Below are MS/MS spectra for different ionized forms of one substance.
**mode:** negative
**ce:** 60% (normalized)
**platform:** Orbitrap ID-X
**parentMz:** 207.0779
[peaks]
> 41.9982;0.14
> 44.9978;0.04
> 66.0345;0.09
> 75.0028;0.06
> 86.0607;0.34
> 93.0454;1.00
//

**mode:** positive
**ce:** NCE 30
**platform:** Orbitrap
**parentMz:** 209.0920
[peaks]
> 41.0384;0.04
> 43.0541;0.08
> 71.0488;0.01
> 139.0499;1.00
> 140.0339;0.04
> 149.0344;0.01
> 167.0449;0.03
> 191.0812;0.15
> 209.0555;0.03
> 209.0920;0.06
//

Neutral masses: 208.0852 from 207.0779 as [M-H]-, 208.0847 from 209.0920 as [M+H]+.
- Identify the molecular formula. C10H12N2O3
- Which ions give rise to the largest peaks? from the [M+H]+ precursor, 191.0812 C10H11N2O2+, 139.0499 C6H7N2O2+, 43.0541 C3H7+, 41.0384 C3H5+
- Annotation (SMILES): CC(C)C(=O)Nc1cc(C(=O)O)ccn1
- Identity: 2-isobutyramidoisonicotinic acid
